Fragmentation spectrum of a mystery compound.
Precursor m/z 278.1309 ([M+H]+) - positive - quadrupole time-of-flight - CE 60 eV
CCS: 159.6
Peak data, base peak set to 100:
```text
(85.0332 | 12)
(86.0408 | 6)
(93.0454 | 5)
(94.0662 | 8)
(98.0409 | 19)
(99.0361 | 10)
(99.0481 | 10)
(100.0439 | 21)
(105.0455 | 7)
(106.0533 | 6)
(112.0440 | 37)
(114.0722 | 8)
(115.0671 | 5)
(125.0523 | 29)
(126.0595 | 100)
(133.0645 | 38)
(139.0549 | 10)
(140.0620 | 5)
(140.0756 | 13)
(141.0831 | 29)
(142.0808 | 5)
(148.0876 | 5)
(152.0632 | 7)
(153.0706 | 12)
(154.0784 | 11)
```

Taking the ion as [M+H]+, the neutral mass is 278.1309 - 1.0073 = 277.1236 Da.
19 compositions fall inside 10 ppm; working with C14H16FN3O2 (+3.5 ppm; RDBE 8).
Fragment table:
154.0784 C7H9FN3+, loss of C7H8O2
152.0632 C7H7FN3+, loss of C7H10O2
140.0620 C6H7FN3+, loss of C8H10O2
126.0595 C6H7FN2+, loss of C8H10NO2
125.0523 C6H6FN2+, loss of C8H11NO2
112.0440 C5H5FN2+, loss of C9H12NO2
99.0361 C4H4FN2+, loss of C10H13NO2
Best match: CCc1ncnc(N2CCOC(c3ccco3)C2)c1F [C14H16FN3O2]
